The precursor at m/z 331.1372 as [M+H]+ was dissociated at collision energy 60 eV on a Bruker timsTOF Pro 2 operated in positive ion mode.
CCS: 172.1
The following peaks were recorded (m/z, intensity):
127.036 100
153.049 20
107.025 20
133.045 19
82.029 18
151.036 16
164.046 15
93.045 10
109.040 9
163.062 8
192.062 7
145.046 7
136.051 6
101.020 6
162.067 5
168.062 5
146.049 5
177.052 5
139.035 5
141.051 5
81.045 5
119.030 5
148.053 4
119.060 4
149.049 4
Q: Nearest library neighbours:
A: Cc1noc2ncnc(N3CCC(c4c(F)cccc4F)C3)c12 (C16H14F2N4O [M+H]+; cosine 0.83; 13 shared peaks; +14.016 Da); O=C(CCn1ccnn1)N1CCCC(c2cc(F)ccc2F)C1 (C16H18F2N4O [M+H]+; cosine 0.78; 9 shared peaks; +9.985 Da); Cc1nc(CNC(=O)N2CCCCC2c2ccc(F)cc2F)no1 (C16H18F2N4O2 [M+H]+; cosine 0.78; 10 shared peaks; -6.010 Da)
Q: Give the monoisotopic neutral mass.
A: 330.1292
Q: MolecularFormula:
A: C17H16F2N4O
Q: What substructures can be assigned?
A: benzene ring, piperidine, pyrimidine, aryl fluoride
Q: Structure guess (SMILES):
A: Cc1noc2ncnc(N3CCCC(c4cc(F)ccc4F)C3)c12
